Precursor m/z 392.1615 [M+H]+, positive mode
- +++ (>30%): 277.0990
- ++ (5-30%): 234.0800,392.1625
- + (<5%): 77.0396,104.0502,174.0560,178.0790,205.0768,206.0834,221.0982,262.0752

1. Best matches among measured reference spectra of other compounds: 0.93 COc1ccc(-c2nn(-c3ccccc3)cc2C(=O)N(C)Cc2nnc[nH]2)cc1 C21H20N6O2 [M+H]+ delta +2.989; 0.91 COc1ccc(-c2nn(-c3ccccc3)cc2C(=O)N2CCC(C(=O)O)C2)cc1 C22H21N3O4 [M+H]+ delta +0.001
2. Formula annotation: C22H21N3O4
3. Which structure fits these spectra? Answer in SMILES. COc1cccc(-c2nn(-c3ccccc3)cc2C(=O)N2CCC(C(=O)O)C2)c1
4. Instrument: Bruker timsTOF Pro 2
5. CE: stepped 20/40/60 eV
6. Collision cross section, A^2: 199.2
